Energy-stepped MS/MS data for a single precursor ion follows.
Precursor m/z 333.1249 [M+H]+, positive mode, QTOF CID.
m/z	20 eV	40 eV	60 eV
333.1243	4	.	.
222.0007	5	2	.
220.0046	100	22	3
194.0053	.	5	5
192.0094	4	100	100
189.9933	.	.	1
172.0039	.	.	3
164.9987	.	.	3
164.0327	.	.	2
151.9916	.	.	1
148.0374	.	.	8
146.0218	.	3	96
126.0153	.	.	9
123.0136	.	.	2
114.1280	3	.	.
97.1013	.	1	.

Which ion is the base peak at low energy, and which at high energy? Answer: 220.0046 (C8H5F3NOS+) and 192.0094 (C7H5F3NS+), respectively.
{"fragments": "220.0046 C8H5F3NOS+; 192.0094 C7H5F3NS+; 146.0218 C6H3F3N+", "formula": "C15H19F3N2OS", "smiles": "O=C(CSc1ccc(C(F)(F)F)cn1)NC1CCCCCC1"}
